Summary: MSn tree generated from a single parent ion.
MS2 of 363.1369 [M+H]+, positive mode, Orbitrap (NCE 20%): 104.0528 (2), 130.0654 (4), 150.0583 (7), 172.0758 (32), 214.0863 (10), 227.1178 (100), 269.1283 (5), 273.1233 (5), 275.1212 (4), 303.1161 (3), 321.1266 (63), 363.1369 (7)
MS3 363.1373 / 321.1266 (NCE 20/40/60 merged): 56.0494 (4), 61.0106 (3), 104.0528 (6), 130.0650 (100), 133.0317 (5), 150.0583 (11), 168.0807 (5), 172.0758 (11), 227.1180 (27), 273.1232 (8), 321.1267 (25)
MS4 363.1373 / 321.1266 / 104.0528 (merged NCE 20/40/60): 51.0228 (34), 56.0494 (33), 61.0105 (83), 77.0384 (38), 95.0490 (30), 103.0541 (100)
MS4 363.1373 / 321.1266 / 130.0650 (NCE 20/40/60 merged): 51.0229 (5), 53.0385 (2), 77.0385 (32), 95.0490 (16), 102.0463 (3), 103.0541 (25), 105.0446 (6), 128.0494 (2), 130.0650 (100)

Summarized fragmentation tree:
C18H23N2O4S+, minus C2H2O gives C16H21N2O3S+, minus C12H11NO3 gives C4H10NS+
C18H23N2O4S+, minus C2H2O gives C16H21N2O3S+, minus C7H13NO3S gives C9H8N+
formula: C18H22N2O4S
smiles: CSCCC(NC(=O)CCn1cc(C(C)=O)c2ccccc21)C(=O)O
name: (2S)-2-[3-(3-acetylindol-1-yl)propanoylamino]-4-methylsulfanylbutanoic acid
